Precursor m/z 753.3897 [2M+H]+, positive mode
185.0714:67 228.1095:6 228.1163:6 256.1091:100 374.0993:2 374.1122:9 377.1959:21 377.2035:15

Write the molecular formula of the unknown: C22H24N4O2
Structure, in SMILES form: Cc1cccc(C)c1NC(=O)CN(C)C(=O)c1ccc(Cn2cccn2)cc1
MS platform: Bruker timsTOF Pro 2
Energy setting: stepped 20/40/60 eV
CCS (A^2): 272.2
